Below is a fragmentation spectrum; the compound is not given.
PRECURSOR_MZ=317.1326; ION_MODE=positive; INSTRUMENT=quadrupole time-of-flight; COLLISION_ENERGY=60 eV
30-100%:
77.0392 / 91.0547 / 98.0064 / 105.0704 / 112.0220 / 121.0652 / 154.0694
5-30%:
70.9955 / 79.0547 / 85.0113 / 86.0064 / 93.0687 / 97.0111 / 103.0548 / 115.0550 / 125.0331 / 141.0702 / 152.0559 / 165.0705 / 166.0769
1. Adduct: [M+H]+
2. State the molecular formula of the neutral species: C17H20N2O2S
3. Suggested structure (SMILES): O=C(NCc1cccc(CO)c1)c1scnc1C1CCCC1
